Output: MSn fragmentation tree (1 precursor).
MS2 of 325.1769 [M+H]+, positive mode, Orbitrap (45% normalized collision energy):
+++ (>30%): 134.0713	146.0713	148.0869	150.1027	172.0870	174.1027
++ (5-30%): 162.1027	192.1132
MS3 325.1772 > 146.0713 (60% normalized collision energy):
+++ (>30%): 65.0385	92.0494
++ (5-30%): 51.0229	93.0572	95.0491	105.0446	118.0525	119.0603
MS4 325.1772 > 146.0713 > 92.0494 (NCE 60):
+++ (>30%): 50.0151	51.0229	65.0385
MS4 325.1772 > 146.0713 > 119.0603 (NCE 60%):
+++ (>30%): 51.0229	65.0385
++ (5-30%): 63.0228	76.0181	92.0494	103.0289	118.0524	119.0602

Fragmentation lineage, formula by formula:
C17H21N6O+ -(C9H13N3O)-> C8H8N3+ -(C2H2N2)-> C6H6N+
C17H21N6O+ -(C9H13N3O)-> C8H8N3+ -(CHN)-> C7H7N2+
1. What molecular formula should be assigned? C17H20N6O
2. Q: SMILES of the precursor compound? Cc1cc(NCC2CCC(c3nc(C4CC4)n[nH]3)O2)c(C#N)cn1
